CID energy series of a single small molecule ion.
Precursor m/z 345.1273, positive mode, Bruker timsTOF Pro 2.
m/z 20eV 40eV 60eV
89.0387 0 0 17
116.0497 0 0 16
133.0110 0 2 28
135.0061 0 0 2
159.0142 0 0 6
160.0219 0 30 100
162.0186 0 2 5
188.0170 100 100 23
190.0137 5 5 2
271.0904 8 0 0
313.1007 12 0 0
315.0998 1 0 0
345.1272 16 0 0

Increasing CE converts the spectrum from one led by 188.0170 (C10H6NOS+) to one led by 160.0219 (C9H6NS+).
{"adduct": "[M+H]+", "fragments": "313.1007 C17H17N2O2S+; 188.0170 C10H6NOS+; 160.0219 C9H6NS+; 116.0497 C8H6N+; 89.0387 C7H5+", "formula": "C18H20N2O3S", "smiles": "COC(=O)CC1CCCCN1C(=O)c1ccc(-c2cscn2)cc1"}
